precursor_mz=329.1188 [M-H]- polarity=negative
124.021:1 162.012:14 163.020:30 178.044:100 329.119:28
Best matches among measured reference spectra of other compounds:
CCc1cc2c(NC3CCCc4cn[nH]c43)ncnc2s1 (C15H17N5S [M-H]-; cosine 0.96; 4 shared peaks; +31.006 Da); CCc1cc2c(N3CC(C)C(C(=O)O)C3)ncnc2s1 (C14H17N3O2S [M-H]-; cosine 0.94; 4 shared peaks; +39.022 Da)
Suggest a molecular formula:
C15H18N6OS
For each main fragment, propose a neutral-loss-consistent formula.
178.044 C8H8N3S-, 162.012 C7H4N3S-
What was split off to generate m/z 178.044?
C7H9N3O
Which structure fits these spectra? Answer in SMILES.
CCc1cc2c(NCc3cnc(COC)nc3N)ncnc2s1
Instrument:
Bruker timsTOF Pro 2
Energy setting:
stepped 20/40/60 eV
Collision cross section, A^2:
192.1
